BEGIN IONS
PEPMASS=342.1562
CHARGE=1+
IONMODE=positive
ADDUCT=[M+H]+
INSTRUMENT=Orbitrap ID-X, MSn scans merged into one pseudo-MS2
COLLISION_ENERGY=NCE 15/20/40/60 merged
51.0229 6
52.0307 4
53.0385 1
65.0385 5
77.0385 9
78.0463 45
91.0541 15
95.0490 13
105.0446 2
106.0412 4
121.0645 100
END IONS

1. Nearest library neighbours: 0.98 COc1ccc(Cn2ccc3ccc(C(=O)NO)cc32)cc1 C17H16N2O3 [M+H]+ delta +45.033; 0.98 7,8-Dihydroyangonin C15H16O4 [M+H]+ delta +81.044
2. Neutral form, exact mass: 341.1488
3. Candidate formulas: C17H19N5O3 (+0.4 ppm), C10H25ClN7O2P (-1.9 ppm), C11H25Cl2N7O (-2.5 ppm), C14H26ClF2N3S (-4.3 ppm), C14H25F2NO4S (+4.9 ppm); 23 CHNOPSFCl formulas within 5 ppm
4. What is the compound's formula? C17H19N5O3
5. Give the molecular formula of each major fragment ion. 121.0645 C8H9O+, 95.0490 C6H7O+, 91.0541 C7H7+, 78.0463 C6H6+, 77.0385 C6H5+
6. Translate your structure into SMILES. COc1ccc(Cn2nnc(C(=O)NCc3cc(C)on3)c2C)cc1
